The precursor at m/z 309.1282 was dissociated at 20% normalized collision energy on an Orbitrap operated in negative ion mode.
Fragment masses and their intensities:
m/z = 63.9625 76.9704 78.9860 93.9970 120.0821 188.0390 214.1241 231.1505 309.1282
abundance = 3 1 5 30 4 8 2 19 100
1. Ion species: [M-H]-
2. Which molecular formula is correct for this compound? C15H22N2O3S
3. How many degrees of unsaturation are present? 6
4. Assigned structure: Cc1cc(C)cc(NC(=O)C2CCN(S(C)(=O)=O)CC2)c1
